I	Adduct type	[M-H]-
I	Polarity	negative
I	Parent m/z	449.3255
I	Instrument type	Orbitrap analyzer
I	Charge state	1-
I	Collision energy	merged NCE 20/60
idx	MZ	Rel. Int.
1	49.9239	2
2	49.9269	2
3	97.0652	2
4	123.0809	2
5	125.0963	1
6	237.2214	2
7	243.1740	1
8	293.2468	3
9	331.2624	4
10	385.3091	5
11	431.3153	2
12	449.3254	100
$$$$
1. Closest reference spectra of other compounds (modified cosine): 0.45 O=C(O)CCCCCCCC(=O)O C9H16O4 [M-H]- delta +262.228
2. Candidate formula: C27H46O5
3. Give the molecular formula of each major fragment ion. 385.3091 C26H41O2-; 331.2624 C22H35O2-; 293.2468 C19H33O2-
4. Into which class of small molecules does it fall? Steroids and steroid derivatives / Bile acids, alcohols and derivatives
5. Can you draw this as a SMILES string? C1CC2C3C(O)C(CC)C4CC(O)CCC4(C)C3CC(O)C2(C)C1C(C)CC(C)C(=O)O
